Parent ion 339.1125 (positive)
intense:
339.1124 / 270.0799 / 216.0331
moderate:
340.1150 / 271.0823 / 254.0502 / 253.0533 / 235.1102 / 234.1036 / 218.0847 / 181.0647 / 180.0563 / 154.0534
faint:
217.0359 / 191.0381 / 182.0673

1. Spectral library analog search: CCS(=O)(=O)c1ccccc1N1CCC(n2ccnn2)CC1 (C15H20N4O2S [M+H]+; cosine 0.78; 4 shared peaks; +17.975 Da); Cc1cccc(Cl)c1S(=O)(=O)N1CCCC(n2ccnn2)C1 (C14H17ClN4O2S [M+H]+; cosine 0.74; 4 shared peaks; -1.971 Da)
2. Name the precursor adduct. [M+H]+
3. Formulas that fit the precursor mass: C17H15ClN6 (+1.6 ppm), C12H15FN8OS (-6.3 ppm), C16H16F2N2O4 (-7.7 ppm); 81 CHNOPSFCl formulas within 10 ppm
4. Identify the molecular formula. C17H15ClN6
5. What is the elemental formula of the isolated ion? C17H16ClN6+
6. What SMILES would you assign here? N#Cc1cnc2ccc(Cl)cc2c1N1CCC(n2cncn2)CC1
7. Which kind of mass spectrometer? Bruker timsTOF Pro 2
8. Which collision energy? stepped 20/40/60 eV
9. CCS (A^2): 180.9
